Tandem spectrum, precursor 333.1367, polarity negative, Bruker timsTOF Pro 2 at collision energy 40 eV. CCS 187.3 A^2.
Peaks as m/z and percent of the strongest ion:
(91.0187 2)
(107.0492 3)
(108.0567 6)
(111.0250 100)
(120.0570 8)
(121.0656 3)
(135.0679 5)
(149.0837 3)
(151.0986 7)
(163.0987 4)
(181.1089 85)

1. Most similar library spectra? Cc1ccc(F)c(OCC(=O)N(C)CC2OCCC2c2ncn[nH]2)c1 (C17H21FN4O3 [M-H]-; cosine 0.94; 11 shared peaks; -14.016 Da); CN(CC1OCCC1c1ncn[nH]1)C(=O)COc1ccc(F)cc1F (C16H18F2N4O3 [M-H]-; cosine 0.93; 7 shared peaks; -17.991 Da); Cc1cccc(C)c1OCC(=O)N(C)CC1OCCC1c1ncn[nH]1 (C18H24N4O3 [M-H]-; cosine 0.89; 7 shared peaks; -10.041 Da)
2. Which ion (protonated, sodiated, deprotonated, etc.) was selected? [M-H]-
3. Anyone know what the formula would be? C16H19FN4O3
4. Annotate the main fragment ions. 181.1089 C8H13N4O-, 120.0570 C6H6N3-, 111.0250 C6H4FO-
5. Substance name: 2-(2-fluorophenoxy)-N-methyl-N-{[(2S,3S)-3-(1H-1,2,4-triazol-5-yl)oxolan-2-yl]methyl}acetamide
6. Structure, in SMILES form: [nH]1ncnc1C1CCOC1CN(C)C(=O)COc1ccccc1F
